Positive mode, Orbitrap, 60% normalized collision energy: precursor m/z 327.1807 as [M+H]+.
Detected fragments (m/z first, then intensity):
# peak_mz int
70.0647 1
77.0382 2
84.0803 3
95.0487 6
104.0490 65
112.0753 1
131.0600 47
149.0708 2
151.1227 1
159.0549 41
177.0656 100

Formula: C18H22N4O2
Smiles: C1CCC(C(=O)NC2CC2)CN1C(=O)c1cc(C)cc2cn[nH]c12
